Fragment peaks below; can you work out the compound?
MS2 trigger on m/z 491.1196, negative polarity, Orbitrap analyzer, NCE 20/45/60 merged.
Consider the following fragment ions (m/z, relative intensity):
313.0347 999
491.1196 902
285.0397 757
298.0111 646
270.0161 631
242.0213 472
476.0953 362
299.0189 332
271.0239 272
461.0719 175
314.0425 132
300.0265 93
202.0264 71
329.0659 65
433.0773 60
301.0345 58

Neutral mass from [M-H]-: 491.1196 + 1.0073 = 492.1269 Da.
Q: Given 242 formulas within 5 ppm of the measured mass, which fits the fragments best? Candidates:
C23H24O12 +0.2 ppm, 100%
C23H15F3N8O2 -0.3 ppm, 99%
C18H21N8O7P -0.4 ppm, 98%
C23H23F3N4OS2 +0.7 ppm, 100%
C25H18F6N2O2 -0.8 ppm, 99%
Candidate C23H24O12 preferred (+0.2 ppm, RDBE 12); candidates such as C23H23F3N4OS2 achieve the same coverage only with more heteroatom kinds.
Working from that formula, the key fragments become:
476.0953 C22H20O12-, loss of a methyl radical (CH3)
461.0719 C21H17O12-, loss of C2H6
433.0773 C20H17O11-, loss of C3H6O
329.0659 C17H13O7-, loss of an anhydrohexose (C6H10O5)
314.0425 C16H10O7-, loss of C7H13O5
313.0347 C16H9O7-, loss of C7H14O5
300.0265 C15H8O7-, loss of C8H15O5
285.0397 C15H9O6-, loss of C8H14O6
202.0264 C11H6O4-, loss of C12H17O8
Bond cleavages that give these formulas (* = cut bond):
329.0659 *Oc1cc2c(c(O)c1OC)C(=O)c1c(cc(C)c(O)c1OC)C2=O
Identify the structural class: Anthracenes
Natural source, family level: Fabaceae
Result: 3-(beta-D-Glucopyranosyloxy)-1,7-dihydroxy-2,8-dimethoxy-6-methyl-9,10-anthracenedione | C23H24O12 | COc1c(OC2OC(CO)C(O)C(O)C2O)cc2c(c1O)C(=O)c1c(cc(C)c(O)c1OC)C2=O
